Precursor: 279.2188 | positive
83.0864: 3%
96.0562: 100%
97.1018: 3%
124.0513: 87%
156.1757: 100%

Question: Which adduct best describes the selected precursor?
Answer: [M+H]+
Question: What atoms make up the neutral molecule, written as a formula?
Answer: C15H26N4O
Question: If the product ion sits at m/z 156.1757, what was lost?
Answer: C5H5N3O
Question: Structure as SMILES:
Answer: CCC1(CC)CCCN(C(=O)CCc2nnc[nH]2)CC1
Question: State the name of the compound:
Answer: 1-(4,4-diethylazepan-1-yl)-3-(4H-1,2,4-triazol-3-yl)propan-1-one
Question: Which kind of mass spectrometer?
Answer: Bruker timsTOF Pro 2
Question: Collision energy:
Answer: 40 eV
Question: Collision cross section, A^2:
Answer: 170.5
